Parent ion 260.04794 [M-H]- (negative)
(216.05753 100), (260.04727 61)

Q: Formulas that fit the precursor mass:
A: C6H16ClN3O4S (+0.8 ppm), C14H12ClNO2 (-1.7 ppm), C10H10F3N3S (+1.8 ppm), C8H7N9S (+2.7 ppm); 15 CHNOPSFCl formulas within 5 ppm
Q: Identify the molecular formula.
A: C14H12ClNO2
Q: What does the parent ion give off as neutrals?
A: CO2 (carbon dioxide) to 216.05753
Q: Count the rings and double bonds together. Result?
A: 9
Q: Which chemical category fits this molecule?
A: Benzenoids > Benzene and substituted derivatives > Benzoic acids and derivatives
Q: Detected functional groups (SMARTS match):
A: carboxylic acid; aniline nitrogen; benzene ring; aryl chloride
Q: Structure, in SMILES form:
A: Cc1c(Cl)cccc1Nc1ccccc1C(=O)O
Q: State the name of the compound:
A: tolfenamic acid
Q: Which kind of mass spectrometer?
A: Orbitrap ID-X
Q: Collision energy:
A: NCE 20
